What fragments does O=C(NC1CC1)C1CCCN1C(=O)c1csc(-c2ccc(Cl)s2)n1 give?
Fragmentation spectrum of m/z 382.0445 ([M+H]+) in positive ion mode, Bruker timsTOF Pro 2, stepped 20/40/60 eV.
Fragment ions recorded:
+++ 30-100%	155.968, 227.935, 296.993
++ 5-30%	199.940, 245.945, 324.987
Collision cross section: 261.8
